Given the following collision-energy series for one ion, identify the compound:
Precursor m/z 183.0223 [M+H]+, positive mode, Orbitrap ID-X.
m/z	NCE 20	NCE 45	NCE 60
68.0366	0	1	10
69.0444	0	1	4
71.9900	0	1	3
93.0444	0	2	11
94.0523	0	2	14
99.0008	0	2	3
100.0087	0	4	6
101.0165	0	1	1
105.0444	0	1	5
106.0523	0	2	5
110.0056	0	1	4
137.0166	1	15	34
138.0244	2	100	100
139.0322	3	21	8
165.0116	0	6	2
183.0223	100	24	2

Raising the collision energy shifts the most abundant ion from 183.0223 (C7H7N2O2S+) to 138.0244 (C6H6N2S+).
What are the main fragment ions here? 139.0322 C6H7N2S+, 138.0244 C6H6N2S+, 137.0166 C6H5N2S+
Molecular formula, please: C7H6N2O2S
In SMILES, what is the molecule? O=C(O)Cc1csc2nccn12
Give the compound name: 2-{imidazo[2,1-b][1,3]thiazol-3-yl}acetic acid
